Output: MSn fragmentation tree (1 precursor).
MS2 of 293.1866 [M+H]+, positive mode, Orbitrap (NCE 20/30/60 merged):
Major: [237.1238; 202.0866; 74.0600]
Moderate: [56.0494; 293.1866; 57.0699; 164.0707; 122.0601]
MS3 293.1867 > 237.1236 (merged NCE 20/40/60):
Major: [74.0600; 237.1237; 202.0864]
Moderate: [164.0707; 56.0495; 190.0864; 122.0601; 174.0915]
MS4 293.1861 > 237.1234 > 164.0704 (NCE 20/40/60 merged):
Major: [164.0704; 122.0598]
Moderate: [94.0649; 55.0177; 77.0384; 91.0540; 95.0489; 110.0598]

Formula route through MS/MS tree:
C16H25N2O3+ -(C4H8)-> C12H17N2O3+ -(C3H7NO)-> C9H10NO2+
MolecularFormula: C16H24N2O3. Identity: Carteolol. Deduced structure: CC(C)(C)NCC(O)COc1cccc2c1CCC(=O)N2.
